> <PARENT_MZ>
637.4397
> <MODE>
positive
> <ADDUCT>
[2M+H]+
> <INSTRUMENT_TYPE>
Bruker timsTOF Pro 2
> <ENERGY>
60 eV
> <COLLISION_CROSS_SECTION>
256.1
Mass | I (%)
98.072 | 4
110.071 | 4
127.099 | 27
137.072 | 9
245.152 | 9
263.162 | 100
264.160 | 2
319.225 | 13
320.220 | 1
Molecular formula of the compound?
C16H26N6O
Annotate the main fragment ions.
319.225 C16H27N6O+, 263.162 C12H19N6O+, 245.152 C12H17N6+, 137.072 C7H9N2O+, 127.099 C5H11N4+
Structure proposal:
CCn1cnnc1CNC(=O)c1cc(C(C)C)n(C(C)(C)C)n1
